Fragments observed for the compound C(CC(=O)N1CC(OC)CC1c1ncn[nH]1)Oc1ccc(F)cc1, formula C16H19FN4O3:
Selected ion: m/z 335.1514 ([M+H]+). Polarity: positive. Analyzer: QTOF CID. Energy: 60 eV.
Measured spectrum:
+++, above 30% of base peak at m/z 70.0408, 95.0296, 97.0458, 120.0567, 125.0410.
++, 5-30% at m/z 68.0505, 74.0157, 74.0608, 75.0242, 77.0392, 78.0350, 96.0564, 100.0763, 108.0557, 109.0460, 121.0539, 123.0354, 137.0825.
+, below 5% at m/z 83.0292, 95.0608.
